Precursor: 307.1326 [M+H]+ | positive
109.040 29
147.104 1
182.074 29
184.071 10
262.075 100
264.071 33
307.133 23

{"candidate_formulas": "C15H19ClN4O (+1.9 ppm), C14H19N4O2P (+2.5 ppm), C15H18F4O2 (+3.4 ppm), C12H23ClN4OS (-9.1 ppm); 42 CHNOPSFCl formulas within 10 ppm", "formula": "C15H19ClN4O", "neutral_losses": "C2H7N (dimethylamine or ethylamine) to 262.075", "name": "N-[1-(4-chlorophenyl)-2-(dimethylamino)ethyl]-1-methyl-1H-pyrazole-4-carboxamide", "smiles": "CN(C)CC(NC(=O)c1cnn(C)c1)c1ccc(Cl)cc1", "instrument": "Bruker timsTOF Pro 2", "collision_energy": "20 eV", "ccs": "177.1"}
